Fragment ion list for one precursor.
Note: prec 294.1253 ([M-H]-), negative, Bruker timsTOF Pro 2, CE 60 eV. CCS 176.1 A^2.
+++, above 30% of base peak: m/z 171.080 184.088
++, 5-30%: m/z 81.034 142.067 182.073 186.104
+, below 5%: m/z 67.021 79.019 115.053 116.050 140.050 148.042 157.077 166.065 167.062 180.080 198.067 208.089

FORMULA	C17H17N3O2
SMILES	Cc1ccccc1-c1cc(NC(=O)c2ccoc2C)n(C)n1
